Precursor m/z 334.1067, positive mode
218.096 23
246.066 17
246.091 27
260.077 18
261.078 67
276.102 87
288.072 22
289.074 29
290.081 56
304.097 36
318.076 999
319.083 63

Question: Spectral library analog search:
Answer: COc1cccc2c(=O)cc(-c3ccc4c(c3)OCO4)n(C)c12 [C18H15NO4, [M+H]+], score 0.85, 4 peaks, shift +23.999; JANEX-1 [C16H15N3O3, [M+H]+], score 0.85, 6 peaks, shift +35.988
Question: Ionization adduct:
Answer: [M+H]+
Question: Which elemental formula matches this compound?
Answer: C20H15NO4
Question: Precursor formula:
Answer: C20H16NO4+
Question: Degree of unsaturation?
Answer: 14
Question: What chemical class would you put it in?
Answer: Benzophenanthridine alkaloids
Question: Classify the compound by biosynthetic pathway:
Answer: Alkaloids; Tyrosine alkaloids
Question: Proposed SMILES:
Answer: c12ccc3c(c1cc1c(c2)OCO1)N(C)Cc1c-3ccc2c1OCO2
Question: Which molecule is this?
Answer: Dihydrosanguinarine
Question: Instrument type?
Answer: Orbitrap ID-X
Question: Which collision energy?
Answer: NCE 60%
